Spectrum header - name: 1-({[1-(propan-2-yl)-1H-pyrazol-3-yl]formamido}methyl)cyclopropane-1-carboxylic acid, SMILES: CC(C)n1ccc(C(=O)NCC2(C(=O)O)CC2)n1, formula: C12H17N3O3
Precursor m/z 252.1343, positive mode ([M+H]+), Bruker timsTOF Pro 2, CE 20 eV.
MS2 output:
234.124  100 = C12H16N3O2+; 137.072  50 = C7H9N2O+; 136.088  42 = C7H10N3+; 99.045  16 = C5H7O2+; 94.041  9 = C4H4N3+; 192.077  8 = C9H10N3O2+; 252.135  8 = C12H18N3O3+; 166.098  6 = C8H12N3O+; 95.025  5 = C4H3N2O+; 191.119  5 = C11H15N2O+
CCS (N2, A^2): 159.1
